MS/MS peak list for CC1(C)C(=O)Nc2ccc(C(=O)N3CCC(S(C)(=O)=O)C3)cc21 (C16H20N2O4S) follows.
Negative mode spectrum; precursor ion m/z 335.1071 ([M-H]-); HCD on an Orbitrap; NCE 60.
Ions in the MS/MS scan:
# +++ (30-100%)
63.9621 [O2S-], 78.9856 [CH3O2S-], 159.0687 [C10H9NO-], 215.0824 [C12H11N2O2-], 240.0904 [C14H12N2O2-], 255.1138 [C15H15N2O2-]
# ++ (5-30%)
41.9982 [CNO-], 160.0766 [C10H10NO-], 162.0557, 176.0352, 239.0820 [C14H11N2O2-], 239.0849 [C11H15N2O2S-]
